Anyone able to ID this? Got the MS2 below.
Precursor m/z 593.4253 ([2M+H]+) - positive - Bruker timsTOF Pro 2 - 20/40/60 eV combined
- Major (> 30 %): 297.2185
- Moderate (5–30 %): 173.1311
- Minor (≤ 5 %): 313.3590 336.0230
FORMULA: C16H28N2O3
SMILES: CCC(C(=O)O)N1CCN(C(=O)CC2CCCCC2)CC1
